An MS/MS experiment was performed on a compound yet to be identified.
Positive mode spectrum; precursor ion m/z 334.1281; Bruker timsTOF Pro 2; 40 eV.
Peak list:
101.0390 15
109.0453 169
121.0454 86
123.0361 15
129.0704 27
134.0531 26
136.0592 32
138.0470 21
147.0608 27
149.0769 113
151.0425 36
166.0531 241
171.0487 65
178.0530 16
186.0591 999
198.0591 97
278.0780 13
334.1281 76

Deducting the [M+H]+ adduct from the precursor gives 334.1281 - 1.0073 = 333.1208 Da.
How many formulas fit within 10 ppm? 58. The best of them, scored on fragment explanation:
C15H21F2NO3S -0.6 ppm, 100%
C11H20FN7S2 +0.8 ppm, 99%
C16H14F3N5 +2.1 ppm, 98%
Parsimony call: C16H14F3N5 (+2.1 ppm, RDBE 11) beats C15H21F2NO3S, which covers the fragments equally but needs more heteroatom kinds.
Breaking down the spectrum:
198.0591 C7H6F2N5+, loss of C9H9F
186.0591 C6H6F2N5+, loss of C10H9F
171.0487 C6H5F2N4+, loss of C10H10FN
166.0531 C6H5FN5+, loss of C10H10F2
151.0425 C6H4FN4+, loss of C10H11F2N
149.0769 C10H10F+, loss of C6H5F2N5
121.0454 C8H6F+, loss of C8H9F2N5
109.0453 C7H6F+, loss of C9H9F2N5; fluorobenzyl
Q: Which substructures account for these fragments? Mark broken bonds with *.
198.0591 *CNc1ccc2nnc(C(F)F)n2n1
186.0591 *Nc1ccc2nnc(C(F)F)n2n1
171.0487 *c1ccc2nnc(C(F)F)n2n1
149.0769 *CC1(c2cccc(F)c2)CC1
All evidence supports C16H14F3N5 with the connectivity Fc1cccc(C2(CNc3ccc4nnc(C(F)F)n4n3)CC2)c1.
